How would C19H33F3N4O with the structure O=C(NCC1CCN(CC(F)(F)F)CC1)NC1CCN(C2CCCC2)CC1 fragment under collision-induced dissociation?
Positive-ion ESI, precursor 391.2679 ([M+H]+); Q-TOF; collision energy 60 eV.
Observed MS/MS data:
moz=84.082 | i=100 | ion=C5H10N+
moz=180.101 | i=100 | ion=C8H13F3N+
moz=152.145 | i=66 | ion=C10H18N+
moz=127.088 | i=59 | ion=C6H11N2O+
moz=195.151 | i=43 | ion=C11H19N2O+
moz=126.054 | i=24 | ion=C4H7F3N+
moz=82.066 | i=12 | ion=C5H8N+
moz=112.038 | i=8 | ion=C3H5F3N+
moz=223.106 | i=8 | ion=C9H14F3N2O+
moz=138.053 | i=7 | ion=C5H7F3N+
moz=152.069 | i=5 | ion=C6H9F3N+
moz=110.022 | i=5 | ion=C3H3F3N+
moz=69.071 | i=3 | ion=C5H9+
moz=178.085 | i=3 | ion=C8H11F3N+
moz=150.129 | i=2
Collision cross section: 195.9
